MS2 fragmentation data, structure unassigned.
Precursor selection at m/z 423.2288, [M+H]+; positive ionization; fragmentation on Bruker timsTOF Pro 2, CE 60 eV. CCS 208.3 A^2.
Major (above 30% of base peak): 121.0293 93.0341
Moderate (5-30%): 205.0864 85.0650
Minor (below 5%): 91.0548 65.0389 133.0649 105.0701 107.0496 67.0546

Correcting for [M+H]+, the parent compound comes out at 423.2288 - 1.0073 = 422.2215 Da.
10 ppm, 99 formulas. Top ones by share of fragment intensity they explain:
C22H31FN2O5 -0.4 ppm, 100%
C23H35O5P -1.6 ppm, 100%
C24H35ClO4 -2.0 ppm, 100%
C25H30N2O4 +2.3 ppm, 100%
Both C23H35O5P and C25H30N2O4 rationalize the MS/MS pattern to the same extent, and the correct formula is C25H30N2O4 (+2.3 ppm, RDBE 12).
Peak-by-peak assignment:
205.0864 C12H13O3+, loss of C13H18N2O
121.0293 C7H5O2+, loss of C18H26N2O2
93.0341 C6H5O+, loss of C19H26N2O3
91.0548 C7H7+, loss of C18H24N2O4; benzyl/tropylium
85.0650 C5H9O+, loss of C20H22N2O3
65.0389 C5H5+, loss of C20H26N2O4
Pieces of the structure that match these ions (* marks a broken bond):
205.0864 *C(=O)c1cccc(OCC2CCCO2)c1
121.0293 *Oc1cccc(C(*)=O)c1
93.0341 *Oc1cccc(*)c1
91.0548 *Cc1ccccc1
The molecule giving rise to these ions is O=C(NCc1ccccc1)C1CCN(C(=O)c2cccc(OCC3CCCO3)c2)CC1 (C25H30N2O4).
